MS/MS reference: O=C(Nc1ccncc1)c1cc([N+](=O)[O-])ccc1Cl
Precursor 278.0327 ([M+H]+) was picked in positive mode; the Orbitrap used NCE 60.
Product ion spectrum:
68.0491 3
95.0600 9
96.0440 100
109.9915 6
125.9862 3
137.0027 2
137.9864 38
169.0759 3
169.9765 13
183.9795 17
